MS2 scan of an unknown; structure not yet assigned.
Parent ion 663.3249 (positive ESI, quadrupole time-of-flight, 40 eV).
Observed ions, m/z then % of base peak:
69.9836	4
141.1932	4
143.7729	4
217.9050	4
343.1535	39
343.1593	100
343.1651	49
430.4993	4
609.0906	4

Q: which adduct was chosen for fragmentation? [2M+Na]+
Molecular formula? C16H24N4OS
Detected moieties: amide, pyrazole, thiazole
Predicted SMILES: Cc1nc(C(C)(C)NC(=O)c2cnn(C(C)(C)C)c2)sc1C
